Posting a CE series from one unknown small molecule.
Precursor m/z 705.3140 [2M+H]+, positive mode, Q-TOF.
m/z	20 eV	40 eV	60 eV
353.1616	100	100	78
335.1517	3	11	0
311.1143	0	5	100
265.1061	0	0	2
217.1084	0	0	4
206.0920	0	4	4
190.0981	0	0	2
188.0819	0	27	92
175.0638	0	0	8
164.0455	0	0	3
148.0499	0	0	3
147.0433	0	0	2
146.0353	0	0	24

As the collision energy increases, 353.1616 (C19H21N4O3+) gives way to 311.1143 (C16H15N4O3+) as the dominant ion.
Annotate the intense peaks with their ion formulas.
353.1616 C19H21N4O3+; 335.1517 C19H19N4O2+; 311.1143 C16H15N4O3+; 188.0819 C10H10N3O+; 146.0353 C7H4N3O+
Chemical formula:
C19H20N4O3
Suggested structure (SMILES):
CC(C)n1ncc2cc(C(=O)NCC(C(=O)O)c3ccccc3)cnc21
What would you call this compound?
2-phenyl-3-{[1-(propan-2-yl)-1H-pyrazolo[3,4-b]pyridin-5-yl]formamido}propanoic acid
